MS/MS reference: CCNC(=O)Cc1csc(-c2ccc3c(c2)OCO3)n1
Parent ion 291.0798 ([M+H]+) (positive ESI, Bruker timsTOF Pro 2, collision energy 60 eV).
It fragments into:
**high (> 30 %)** 148.040
**mid (5–30 %)** 70.996, 118.030, 121.029, 133.012, 160.023
**low (≤ 5 %)** 90.035, 218.028
